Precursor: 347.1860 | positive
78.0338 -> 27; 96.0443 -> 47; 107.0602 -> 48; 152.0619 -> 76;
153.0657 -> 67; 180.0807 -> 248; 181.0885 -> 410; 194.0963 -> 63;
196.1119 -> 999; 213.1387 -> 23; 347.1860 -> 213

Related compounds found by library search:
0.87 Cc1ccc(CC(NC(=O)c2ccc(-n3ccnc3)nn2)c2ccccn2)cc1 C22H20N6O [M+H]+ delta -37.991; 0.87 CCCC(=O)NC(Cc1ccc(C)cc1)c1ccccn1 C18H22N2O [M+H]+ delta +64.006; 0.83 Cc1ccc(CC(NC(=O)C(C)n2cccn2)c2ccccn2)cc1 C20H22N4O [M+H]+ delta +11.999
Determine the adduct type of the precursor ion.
[M+H]+
Candidate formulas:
C21H30S2 (-0.5 ppm), C13H23F5N4O (-1.4 ppm), C21H22N4O (-1.8 ppm), C18H28F2O2S (+2.6 ppm), C10H24F2N6O5 (+3.2 ppm); 21 CHNOPSFCl formulas within 5 ppm
From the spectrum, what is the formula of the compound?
C21H22N4O
Molecular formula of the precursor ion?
C21H23N4O+
Note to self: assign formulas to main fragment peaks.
196.1119 C14H14N+, 194.0963 C14H12N+, 181.0885 C13H11N+, 180.0807 C13H10N+, 107.0602 C6H7N2+
Unsaturation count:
13
Structure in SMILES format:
Cc1ccc(CC(NC(=O)c2n[nH]c3c2CCC3)c2ccccn2)cc1
Instrument:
Orbitrap ID-X, MSn scans merged into one pseudo-MS2
Which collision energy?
merged NCE 20/30/40/60
